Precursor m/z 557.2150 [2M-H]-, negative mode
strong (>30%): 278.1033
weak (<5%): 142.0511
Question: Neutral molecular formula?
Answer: C14H17NO5
Question: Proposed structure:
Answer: COc1cccc(CNC(=O)C2CC2C(=O)O)c1OC
Question: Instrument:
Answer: Bruker timsTOF Pro 2
Question: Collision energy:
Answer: 20 eV
Question: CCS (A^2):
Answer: 227.6
